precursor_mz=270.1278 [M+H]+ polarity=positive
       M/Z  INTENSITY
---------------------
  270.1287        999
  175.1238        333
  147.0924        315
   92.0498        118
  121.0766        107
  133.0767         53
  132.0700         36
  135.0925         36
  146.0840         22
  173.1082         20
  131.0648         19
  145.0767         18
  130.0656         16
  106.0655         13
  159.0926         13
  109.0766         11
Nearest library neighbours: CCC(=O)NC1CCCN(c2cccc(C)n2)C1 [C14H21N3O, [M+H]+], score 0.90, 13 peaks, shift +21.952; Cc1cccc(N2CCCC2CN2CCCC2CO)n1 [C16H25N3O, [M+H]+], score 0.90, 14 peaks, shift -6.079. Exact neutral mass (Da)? 269.1198. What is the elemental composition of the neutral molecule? C12H19N3O2S. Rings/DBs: 5. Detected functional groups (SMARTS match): sulfonamide; pyridine; piperidine. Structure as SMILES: Cc1cccc(N2CCCC(NS(C)(=O)=O)C2)n1. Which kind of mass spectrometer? Bruker timsTOF Pro 2. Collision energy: stepped 20/40/60 eV. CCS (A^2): 154.6.
